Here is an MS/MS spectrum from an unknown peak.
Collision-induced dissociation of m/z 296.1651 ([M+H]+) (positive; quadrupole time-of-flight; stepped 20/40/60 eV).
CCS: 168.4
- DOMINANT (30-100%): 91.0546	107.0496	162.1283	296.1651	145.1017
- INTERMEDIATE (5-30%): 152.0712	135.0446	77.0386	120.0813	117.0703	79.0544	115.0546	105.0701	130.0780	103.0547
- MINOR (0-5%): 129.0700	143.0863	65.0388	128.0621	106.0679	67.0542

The [M+H]+ assignment implies a neutral mass of 296.1651 - 1.0073 = 295.1578 Da.
Of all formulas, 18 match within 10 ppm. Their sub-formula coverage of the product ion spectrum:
C16H22FNO3 -1.9 ppm, 99%
C19H21NO2 +2.0 ppm, 99%
C14H22ClN5 +4.9 ppm, 89%
C16H25NO2S -9.4 ppm, 99%
Result: C19H21NO2 (+2.0 ppm, RDBE 10). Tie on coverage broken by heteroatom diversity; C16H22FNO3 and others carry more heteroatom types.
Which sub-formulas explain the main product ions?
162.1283 C11H16N+, loss of C8H6O2
152.0712 C8H10NO2+, loss of C11H12
145.1017 C11H13+, loss of C8H9NO2
107.0496 C7H7O+, loss of C12H15NO
91.0546 C7H7+, loss of C12H15NO2; benzyl/tropylium
Fragment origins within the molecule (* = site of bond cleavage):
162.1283 *NC(Cc1ccccc1)C1CC1
152.0712 *NC(=O)Cc1ccccc1O
145.1017 *C(Cc1ccccc1)C1CC1
107.0496 *Cc1ccccc1O
Final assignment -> N-(1-cyclopropyl-2-phenylethyl)-2-(2-hydroxyphenyl)acetamide, C19H21NO2, c1cccc(CC(NC(=O)Cc2ccccc2O)C2CC2)c1
